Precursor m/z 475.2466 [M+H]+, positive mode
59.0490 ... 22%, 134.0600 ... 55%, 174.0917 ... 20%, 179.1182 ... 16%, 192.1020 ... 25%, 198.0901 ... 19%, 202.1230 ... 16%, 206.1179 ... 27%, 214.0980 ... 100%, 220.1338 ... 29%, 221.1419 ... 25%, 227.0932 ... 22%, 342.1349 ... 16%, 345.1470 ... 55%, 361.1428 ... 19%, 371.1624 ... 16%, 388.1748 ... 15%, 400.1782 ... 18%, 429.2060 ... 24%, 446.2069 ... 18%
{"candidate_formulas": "C15H32F6N6O4 (+0.8 ppm), C26H30N6O3 (+2.9 ppm), C18H31F5N6O3 (+3.3 ppm); 91 CHNOPSFCl formulas within 5 ppm", "formula": "C26H30N6O3", "precursor_ion": "C26H31N6O3+", "fragments": "345.1470 C19H17N6O+; 214.0980 C12H12N3O+; 134.0600 C8H8NO+", "class": "Piperidines / Phenylpiperidines", "smiles": "CCOc1cc(N2CCC(O)CC2)ccc1Nc1ncc2c(n1)N(C)c1ccccc1C(=O)N2C", "name": "XMD8-92", "instrument": "Orbitrap ID-X", "collision_energy": "NCE 60%"}
